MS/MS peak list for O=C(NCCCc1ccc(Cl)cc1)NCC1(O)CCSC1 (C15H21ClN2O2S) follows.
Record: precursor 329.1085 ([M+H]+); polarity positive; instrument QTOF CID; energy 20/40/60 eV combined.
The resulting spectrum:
masses: [65.039,82.065,99.027,116.054,125.016,134.064,170.074,225.080,311.098,329.109]
heights: [38,23,999,153,65,219,46,32,250,41]
label: ["C5H5+","C5H8N+","C5H7S+","C5H10NS+","C7H6Cl+","C5H12NOS+","C9H13ClN+","C11H14ClN2O+","C15H20ClN2OS+","C15H22ClN2O2S+"]
